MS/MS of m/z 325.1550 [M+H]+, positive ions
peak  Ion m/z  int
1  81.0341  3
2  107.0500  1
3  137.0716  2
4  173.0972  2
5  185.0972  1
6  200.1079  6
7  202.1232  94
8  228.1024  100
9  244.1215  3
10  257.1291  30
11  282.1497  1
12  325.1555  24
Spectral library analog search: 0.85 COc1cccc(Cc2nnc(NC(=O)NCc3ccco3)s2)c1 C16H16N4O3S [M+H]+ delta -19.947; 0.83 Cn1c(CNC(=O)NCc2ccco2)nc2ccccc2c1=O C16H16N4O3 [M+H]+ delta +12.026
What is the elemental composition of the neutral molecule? C19H20N2O3
Write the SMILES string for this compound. O=C(NCc1ccco1)N1CCCC2(C=Cc3ccccc3O2)C1
Instrument: Bruker timsTOF Pro 2
Collision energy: 20 eV
CCS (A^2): 169.8
